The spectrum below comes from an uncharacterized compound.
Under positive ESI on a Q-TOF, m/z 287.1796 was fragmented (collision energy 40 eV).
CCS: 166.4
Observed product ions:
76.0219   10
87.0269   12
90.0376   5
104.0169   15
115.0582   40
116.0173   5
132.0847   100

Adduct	[M+H]+
Formula	C14H26N2O2S
Smiles	CC1CC(NC(=O)N2CCSCCC2C)CC(C)O1
